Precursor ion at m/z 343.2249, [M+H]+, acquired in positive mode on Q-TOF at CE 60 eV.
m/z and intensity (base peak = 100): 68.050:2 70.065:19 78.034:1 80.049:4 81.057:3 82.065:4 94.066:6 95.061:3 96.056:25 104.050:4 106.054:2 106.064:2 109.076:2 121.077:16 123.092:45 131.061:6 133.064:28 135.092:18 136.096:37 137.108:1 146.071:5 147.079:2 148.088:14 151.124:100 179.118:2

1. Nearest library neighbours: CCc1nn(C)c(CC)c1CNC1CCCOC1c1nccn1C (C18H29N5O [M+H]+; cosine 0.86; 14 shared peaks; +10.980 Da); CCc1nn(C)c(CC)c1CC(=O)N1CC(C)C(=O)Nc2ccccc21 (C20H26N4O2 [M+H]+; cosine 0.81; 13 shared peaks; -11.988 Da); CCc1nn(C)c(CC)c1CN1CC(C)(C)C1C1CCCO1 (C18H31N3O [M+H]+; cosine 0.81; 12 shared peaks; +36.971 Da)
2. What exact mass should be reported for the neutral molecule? 342.2168
3. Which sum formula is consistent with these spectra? C18H26N6O
4. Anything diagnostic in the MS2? 70.065 = pyrrolinium (proline/pyrrolidine immonium)
5. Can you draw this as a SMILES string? CCc1nn(C)c(CC)c1CC(=O)N1CCCC1c1ccc(N)nn1
